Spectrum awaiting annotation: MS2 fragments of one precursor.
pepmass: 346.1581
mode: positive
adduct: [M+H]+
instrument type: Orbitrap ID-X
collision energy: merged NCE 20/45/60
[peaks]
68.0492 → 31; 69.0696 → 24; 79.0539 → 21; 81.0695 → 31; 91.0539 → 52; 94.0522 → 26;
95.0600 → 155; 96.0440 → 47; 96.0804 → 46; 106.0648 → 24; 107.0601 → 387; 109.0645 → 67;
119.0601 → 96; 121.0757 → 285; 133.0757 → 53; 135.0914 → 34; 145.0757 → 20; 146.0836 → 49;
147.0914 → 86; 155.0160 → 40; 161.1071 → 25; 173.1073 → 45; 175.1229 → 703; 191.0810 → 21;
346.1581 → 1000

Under [M+H]+, neutral M equals 346.1581 - 1.0073 = 345.1508 Da.
Of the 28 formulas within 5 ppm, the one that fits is C18H23N3O2S (-0.8 ppm, RDBE 9).
Observed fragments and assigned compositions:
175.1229 C11H15N2+, loss of C7H9NO2S
147.0914 C9H11N2+, loss of C9H13NO2S
133.0757 C8H9N2+, loss of C10H15NO2S
121.0757 C7H9N2+, loss of C11H15NO2S
119.0601 C7H7N2+, loss of C11H17NO2S
107.0601 C6H7N2+, loss of C12H17NO2S
95.0600 C5H7N2+, loss of C13H17NO2S
The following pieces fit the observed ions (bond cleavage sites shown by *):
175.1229 *CC1CCN(c2ccccn2)CC1
147.0914 *CCN(CC*)c1ccccn1
95.0600 *N(*)c1ccccn1
Everything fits Cc1cccc(S(=O)(=O)NCC2CCN(c3ccccn3)CC2)c1, a C18H23N3O2S molecule.
